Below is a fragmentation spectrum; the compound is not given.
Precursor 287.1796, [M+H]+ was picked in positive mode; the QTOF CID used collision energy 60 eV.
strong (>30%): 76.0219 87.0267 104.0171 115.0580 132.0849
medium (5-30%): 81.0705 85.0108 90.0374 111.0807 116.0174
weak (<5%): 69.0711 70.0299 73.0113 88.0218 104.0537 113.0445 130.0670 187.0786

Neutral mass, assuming [M+H]+: 287.1796 - 1.0073 = 286.1723 Da.
Within 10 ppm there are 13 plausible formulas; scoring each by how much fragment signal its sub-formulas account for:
C14H26N2O2S +2.9 ppm, 99%
C16H24F2O2 -7.4 ppm, 8%
C7H23FN8OS +8.3 ppm, 88%
C9H24F2N6S -9.8 ppm, 69%
The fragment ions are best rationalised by C14H26N2O2S (delta +2.9 ppm, RDBE 3).
Consistent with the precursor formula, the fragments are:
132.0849 C6H14NS+, loss of C8H13NO2
115.0580 C6H11S+, loss of C8H16N2O2
104.0171 C3H6NOS+, loss of C11H21NO
87.0267 C4H7S+, loss of C10H20N2O2
76.0219 C2H6NS+, loss of C12H21NO2
Fragment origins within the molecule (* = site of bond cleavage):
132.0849 *N1CCSCCC1C
115.0580 *CCSCCC(*)C
Taken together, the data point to N-(2,6-dimethyloxan-4-yl)-5-methyl-1,4-thiazepane-4-carboxamide (C14H26N2O2S; CC1CC(NC(=O)N2CCSCCC2C)CC(C)O1).
